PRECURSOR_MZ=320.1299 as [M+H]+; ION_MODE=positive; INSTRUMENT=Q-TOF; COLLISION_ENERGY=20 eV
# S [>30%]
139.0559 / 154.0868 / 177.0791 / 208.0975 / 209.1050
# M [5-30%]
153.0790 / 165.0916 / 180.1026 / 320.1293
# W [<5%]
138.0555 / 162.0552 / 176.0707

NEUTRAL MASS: 319.1220
FORMULA: C17H18FNO4
PRECURSOR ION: C17H19FNO4+
SMILES: COc1ccc(NC(=O)C(C)Oc2ccc(F)cc2)cc1OC
NAME: N-(3,4-dimethoxyphenyl)-2-(4-fluorophenoxy)propanamide
